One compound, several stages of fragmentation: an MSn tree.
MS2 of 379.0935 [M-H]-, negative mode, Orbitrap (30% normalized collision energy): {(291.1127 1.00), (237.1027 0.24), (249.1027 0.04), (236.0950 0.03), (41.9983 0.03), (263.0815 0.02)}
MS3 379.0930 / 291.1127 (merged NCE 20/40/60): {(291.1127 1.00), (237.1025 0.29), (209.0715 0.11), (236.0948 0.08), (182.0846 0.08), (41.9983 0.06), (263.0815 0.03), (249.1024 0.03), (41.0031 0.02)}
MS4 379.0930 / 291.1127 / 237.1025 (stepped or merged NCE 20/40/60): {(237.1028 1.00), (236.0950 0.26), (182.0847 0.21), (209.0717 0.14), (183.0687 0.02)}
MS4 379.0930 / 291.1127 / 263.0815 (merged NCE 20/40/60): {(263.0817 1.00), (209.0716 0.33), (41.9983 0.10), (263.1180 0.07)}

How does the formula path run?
C20H15N2O6-, minus C2O4 gives C18H15N2O2-, minus C3H2O gives C15H13N2O-
C20H15N2O6-, minus C2O4 gives C18H15N2O2-, minus C2H4 gives C16H11N2O2-
- Formula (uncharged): C20H16N2O6
- Tentative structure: O=C(O)C=CC(=O)Nc1ccc(-c2ccc(NC(=O)C=CC(=O)O)cc2)cc1
